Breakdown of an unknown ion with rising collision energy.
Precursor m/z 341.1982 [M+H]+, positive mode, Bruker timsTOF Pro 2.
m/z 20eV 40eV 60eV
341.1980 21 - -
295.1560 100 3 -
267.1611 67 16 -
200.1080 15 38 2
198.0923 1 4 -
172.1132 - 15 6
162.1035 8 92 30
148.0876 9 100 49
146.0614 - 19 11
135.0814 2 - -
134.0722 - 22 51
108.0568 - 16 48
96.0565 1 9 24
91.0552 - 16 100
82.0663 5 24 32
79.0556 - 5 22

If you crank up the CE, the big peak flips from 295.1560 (C17H19N4O+) to 91.0552 (C7H7+).
Formula: C19H24N4O2
Smiles: CCOC(C(=O)N1CCC(Nc2cccnn2)CC1)c1ccccc1
